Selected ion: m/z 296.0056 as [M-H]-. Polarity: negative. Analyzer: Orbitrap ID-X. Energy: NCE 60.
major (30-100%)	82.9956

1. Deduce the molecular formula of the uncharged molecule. C12H11NO4S2
2. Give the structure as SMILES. O=C(O)C(NS(=O)(=O)c1cccs1)c1ccccc1
